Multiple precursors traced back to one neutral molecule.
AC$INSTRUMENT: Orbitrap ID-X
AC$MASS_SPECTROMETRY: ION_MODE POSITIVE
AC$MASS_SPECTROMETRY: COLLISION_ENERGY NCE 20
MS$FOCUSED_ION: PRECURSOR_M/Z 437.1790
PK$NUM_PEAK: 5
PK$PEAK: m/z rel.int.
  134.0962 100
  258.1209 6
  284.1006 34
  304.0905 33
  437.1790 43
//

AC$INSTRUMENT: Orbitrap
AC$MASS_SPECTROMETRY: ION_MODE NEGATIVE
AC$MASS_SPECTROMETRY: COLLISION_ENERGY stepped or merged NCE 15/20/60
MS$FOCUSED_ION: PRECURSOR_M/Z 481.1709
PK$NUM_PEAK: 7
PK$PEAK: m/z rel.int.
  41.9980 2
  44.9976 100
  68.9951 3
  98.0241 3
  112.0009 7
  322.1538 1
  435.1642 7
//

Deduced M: 436.1717 from 437.1790 as [M+H]+; 436.1727 from 481.1709 as [M+HCOO]-.
Best-fit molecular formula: C21H23F3N4O3
Determine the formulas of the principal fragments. from the [M+HCOO]- precursor, 435.1642 C21H22F3N4O3-; 68.9951 CF3-
2D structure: Cc1ccc(N2CC(C(=O)N3CCC(c4nnc(C(F)(F)F)o4)CC3)CC2=O)cc1C
